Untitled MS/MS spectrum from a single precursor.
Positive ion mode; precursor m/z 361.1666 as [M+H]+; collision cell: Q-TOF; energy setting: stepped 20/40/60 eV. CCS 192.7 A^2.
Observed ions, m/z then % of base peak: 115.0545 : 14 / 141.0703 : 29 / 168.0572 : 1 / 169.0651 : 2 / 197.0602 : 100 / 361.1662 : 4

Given [M+H]+, one obtains M = 361.1666 - 1.0073 = 360.1593 Da.
Elemental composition C21H20N4O2 (+1.9 ppm, RDBE 14), picked from 78 formulas within 10 ppm.
Assign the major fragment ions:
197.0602 C13H9O2+, loss of C8H12N4
141.0703 C11H9+, loss of C10H12N4O2
We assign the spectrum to 2-[4-(4-phenoxybenzoyl)piperazin-1-yl]pyrimidine, formula C21H20N4O2, SMILES O=C(c1ccc(Oc2ccccc2)cc1)N1CCN(c2ncccn2)CC1.
